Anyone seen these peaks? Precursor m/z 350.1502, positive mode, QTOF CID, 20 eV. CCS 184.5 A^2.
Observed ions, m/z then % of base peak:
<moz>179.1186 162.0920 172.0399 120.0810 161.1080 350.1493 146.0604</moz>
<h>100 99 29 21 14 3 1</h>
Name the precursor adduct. [M+H]+
Any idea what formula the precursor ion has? C20H20N3O3+
Exercise: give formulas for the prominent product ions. 179.1186 C10H15N2O+, 172.0399 C10H6NO2+, 162.0920 C10H12NO+
Label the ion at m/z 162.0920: C10H12NO+
Deduce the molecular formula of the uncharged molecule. C20H19N3O3
Please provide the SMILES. CC(=O)NCC(NC(=O)c1c[nH]c(=O)c2ccccc12)c1ccccc1
